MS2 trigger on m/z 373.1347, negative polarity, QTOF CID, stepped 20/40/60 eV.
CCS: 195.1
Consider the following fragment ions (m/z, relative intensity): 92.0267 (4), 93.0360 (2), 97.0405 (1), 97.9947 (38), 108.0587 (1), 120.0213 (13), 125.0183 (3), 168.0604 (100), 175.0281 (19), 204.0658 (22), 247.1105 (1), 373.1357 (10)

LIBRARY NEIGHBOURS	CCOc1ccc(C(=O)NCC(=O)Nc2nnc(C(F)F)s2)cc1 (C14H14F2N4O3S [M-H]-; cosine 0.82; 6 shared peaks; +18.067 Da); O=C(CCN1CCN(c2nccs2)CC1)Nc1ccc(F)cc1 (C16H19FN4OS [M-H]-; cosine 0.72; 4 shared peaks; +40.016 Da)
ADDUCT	[M-H]-
NEUTRAL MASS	374.1413
CANDIDATE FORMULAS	C18H22N4O3S (+1.9 ppm), C14H27FO8S (+2.4 ppm), C11H22F3N6O3P (-6.2 ppm), C23H22N2OS (-8.8 ppm); 103 CHNOPSFCl formulas within 10 ppm
FORMULA	C18H22N4O3S
FRAGMENTS	204.0658 C11H10NO3-; 168.0604 C7H10N3S-; 97.9947 C3H2N2S-
RDBE	10
SMILES	CCOc1ccc(C(=O)NCC(=O)N2CCN(c3nccs3)CC2)cc1
